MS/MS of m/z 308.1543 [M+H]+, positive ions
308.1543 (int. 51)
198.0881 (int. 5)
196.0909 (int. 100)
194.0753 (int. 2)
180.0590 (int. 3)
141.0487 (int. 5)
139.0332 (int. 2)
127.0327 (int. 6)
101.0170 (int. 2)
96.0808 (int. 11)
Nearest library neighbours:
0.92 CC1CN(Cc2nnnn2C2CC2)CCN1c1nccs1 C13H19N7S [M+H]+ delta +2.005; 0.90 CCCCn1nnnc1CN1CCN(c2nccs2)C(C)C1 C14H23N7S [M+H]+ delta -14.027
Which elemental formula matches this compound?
C14H21N5OS
Exercise: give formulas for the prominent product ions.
196.0909 C9H14N3S+, 180.0590 C8H10N3S+, 141.0487 C6H9N2S+, 127.0327 C5H7N2S+, 96.0808 C6H10N+
Structure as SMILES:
c1(CN2CCN(c3nccs3)C(C)C2)noc(C(C)C)n1
What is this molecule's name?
2-methyl-4-{[5-(propan-2-yl)-1,2,4-oxadiazol-3-yl]methyl}-1-(1,3-thiazol-2-yl)piperazine
Instrument:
Bruker timsTOF Pro 2
Energy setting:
20 eV
Collision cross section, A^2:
175.9
